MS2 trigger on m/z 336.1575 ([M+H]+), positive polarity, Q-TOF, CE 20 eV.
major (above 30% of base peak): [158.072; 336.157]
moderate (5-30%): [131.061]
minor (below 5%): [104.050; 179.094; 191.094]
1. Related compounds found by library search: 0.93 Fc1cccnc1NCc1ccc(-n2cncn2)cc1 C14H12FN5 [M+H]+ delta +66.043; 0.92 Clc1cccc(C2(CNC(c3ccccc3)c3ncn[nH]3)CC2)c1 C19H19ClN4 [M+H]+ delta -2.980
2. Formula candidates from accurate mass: C19H20F3NO (+1.6 ppm), C17H17N7O (+2.3 ppm), C16H22ClN5O (-3.2 ppm), C22H19F2N (+5.0 ppm), C8H23ClFN7O4 (+5.4 ppm); 46 CHNOPSFCl formulas within 10 ppm
3. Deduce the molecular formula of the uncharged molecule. C17H17N7O
4. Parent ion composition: C17H18N7O+
5. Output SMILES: n1ccnc(N)c1C(=O)N(Cc1ccc(-n2cncn2)cc1)C1CC1
